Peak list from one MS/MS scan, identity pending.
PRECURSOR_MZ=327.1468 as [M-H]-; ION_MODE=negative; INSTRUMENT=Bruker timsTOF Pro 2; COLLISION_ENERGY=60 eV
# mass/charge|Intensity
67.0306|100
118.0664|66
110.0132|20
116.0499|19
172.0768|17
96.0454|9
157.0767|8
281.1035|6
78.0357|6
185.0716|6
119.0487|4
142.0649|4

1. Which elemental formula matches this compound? C17H20N4O3
2. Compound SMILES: O=C(O)C1CCC(C(=O)NCc2ccc(Cn3cccn3)cc2)N1
